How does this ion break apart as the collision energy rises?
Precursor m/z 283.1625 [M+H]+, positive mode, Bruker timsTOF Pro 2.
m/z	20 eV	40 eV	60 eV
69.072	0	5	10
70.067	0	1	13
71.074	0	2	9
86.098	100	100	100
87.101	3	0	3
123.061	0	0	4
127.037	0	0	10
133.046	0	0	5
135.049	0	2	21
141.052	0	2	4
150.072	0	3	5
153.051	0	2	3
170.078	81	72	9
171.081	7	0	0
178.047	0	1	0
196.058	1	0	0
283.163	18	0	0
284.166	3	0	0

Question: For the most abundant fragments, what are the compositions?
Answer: 170.078 C9H10F2N+, 86.098 C5H12N+, 70.067 C4H8N+
Question: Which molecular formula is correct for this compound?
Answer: C15H20F2N2O
Question: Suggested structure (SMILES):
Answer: C(=O)(C(N)C(C)(C)C)N1CCc2c(F)ccc(F)c2C1
